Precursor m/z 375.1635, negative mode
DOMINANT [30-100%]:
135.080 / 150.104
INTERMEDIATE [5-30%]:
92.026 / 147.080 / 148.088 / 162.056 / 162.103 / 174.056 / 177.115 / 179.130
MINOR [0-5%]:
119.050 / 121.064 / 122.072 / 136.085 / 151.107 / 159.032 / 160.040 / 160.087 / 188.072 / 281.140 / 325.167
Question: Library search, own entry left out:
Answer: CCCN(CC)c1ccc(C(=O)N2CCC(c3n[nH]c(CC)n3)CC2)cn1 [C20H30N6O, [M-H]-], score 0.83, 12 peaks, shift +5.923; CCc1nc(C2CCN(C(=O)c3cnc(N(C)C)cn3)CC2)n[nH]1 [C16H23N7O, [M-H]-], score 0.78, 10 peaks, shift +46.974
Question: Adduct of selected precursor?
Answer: [M-H]-
Question: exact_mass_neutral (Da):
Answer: 376.1711
Question: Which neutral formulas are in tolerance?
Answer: C19H22F2N4O2 (-0.8 ppm), C9H26ClFN10OS (+6.2 ppm), C22H26F2OS (+9.4 ppm), C14H22F2N6O4 (+9.9 ppm); 86 CHNOPSFCl formulas within 10 ppm
Question: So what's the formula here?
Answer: C19H22F2N4O2
Question: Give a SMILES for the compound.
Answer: c1cc(OC2CC2(F)F)ccc1C(=O)N1CCC(c2n[nH]c(CC)n2)CC1
Question: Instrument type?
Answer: Bruker timsTOF Pro 2
Question: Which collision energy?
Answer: 60 eV
Question: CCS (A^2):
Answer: 203.0
